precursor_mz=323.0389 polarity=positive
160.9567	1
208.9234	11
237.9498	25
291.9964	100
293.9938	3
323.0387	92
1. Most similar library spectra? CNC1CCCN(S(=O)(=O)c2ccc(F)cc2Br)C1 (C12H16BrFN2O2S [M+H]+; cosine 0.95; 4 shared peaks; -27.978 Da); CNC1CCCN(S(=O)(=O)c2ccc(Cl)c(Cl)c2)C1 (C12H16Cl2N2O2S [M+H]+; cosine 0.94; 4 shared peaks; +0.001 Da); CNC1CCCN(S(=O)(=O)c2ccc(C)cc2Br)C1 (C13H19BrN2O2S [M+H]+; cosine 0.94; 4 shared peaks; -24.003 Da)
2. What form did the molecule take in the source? [M+H]+
3. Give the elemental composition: C12H16Cl2N2O2S
4. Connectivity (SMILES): CNC1CCCN(S(=O)(=O)c2c(Cl)cccc2Cl)C1
5. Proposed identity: 1-(2,6-dichlorobenzenesulfonyl)-N-methylpiperidin-3-amine
6. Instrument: Bruker timsTOF Pro 2
7. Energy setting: 20 eV
8. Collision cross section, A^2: 164.6
